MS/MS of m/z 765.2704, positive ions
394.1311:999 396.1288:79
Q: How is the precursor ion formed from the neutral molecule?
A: [2M+Na]+
Q: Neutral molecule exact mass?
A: 371.1416
Q: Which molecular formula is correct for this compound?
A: C18H21N5O2S
Q: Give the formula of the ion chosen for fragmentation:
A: C36H42N10NaO4S2+
Q: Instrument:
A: Bruker timsTOF Pro 2
Q: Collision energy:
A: 20 eV
Q: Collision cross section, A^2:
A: 265.5
